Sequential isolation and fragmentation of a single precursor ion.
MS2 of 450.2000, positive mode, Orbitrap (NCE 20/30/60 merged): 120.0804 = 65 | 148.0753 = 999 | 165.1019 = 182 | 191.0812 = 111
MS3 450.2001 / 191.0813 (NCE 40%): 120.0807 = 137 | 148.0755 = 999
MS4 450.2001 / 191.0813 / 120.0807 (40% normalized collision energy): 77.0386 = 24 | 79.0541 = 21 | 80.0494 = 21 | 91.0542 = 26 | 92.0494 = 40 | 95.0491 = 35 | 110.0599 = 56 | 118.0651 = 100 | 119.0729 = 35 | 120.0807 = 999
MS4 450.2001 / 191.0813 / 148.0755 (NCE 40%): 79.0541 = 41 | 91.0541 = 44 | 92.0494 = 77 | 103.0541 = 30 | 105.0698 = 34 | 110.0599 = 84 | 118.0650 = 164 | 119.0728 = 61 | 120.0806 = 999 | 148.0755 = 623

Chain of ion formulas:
C23H27F3N3O3+, minus C13H16F3NO gives C10H11N2O2+, minus C2HNO2 gives C8H10N+
C23H27F3N3O3+, minus C13H16F3NO gives C10H11N2O2+, minus CHNO gives C9H10NO+
1. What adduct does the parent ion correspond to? [M+H]+
2. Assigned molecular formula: C23H26F3N3O3
3. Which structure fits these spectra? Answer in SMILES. O=C(NCc1cc2c([nH]c1=O)CCC2)NC(c1cccc(C(F)(F)F)c1)C1CCOCC1
